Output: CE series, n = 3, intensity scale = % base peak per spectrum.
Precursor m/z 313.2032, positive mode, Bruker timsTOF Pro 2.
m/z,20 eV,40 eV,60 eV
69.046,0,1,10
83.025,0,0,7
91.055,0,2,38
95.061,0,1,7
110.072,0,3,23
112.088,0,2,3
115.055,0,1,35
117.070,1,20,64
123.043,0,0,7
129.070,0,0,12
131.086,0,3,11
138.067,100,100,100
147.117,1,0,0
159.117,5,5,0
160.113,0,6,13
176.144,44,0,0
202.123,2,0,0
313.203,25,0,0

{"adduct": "[M+H]+", "fragments": "176.144 C12H18N+, 160.113 C11H14N+, 138.067 C6H8N3O+, 131.086 C10H11+, 129.070 C10H9+, 117.070 C9H9+, 115.055 C9H7+, 110.072 C5H8N3+", "formula": "C18H24N4O", "smiles": "Cc1cc(NC(=O)N2CCC(c3ccccc3)C2(C)C)n(C)n1", "name": "N-(1,3-dimethyl-1H-pyrazol-5-yl)-2,2-dimethyl-3-phenylpyrrolidine-1-carboxamide"}
